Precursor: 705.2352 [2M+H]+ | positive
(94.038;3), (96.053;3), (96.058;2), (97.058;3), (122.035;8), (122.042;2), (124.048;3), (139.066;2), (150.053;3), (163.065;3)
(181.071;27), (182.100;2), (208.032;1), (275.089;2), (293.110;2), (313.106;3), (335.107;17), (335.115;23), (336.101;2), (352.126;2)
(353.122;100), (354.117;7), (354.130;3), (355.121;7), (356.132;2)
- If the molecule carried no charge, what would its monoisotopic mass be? 352.1147
- Empirical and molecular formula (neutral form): C16H15F3N4O2
- Which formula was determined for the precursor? C32H31F6N8O4+
- Assign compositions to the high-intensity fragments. 353.122 C16H16F3N4O2+; 181.071 C7H9N4O2+; 122.035 C5H4N3O+
- Structural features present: amide; alcohol; benzene ring; pyrrolidine; trifluoromethyl
- Output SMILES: O=C(c1nccnc1N)N1CC(O)CC1c1cccc(C(F)(F)F)c1
- Which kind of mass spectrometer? Bruker timsTOF Pro 2
- Collision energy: 40 eV
- CCS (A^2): 248.1
